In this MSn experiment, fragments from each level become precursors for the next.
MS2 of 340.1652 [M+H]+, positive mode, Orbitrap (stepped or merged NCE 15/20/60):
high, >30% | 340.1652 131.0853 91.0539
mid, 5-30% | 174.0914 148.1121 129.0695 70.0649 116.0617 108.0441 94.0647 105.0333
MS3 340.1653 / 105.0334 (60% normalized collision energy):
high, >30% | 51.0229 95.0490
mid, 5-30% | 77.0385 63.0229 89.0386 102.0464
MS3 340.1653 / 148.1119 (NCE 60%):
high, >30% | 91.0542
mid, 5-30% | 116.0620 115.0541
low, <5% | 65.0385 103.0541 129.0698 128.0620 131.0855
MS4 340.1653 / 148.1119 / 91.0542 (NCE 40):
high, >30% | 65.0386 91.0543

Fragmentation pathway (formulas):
C19H22N3O3+, minus C12H17N3O2 gives C7H5O+
C19H22N3O3+, minus C9H8N2O3 gives C10H14N+, minus C3H7N gives C7H7+
{"formula": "C19H21N3O3", "smiles": "NC(=O)COc1ccc(NC(=O)N2CCCC2c2ccccc2)cc1"}
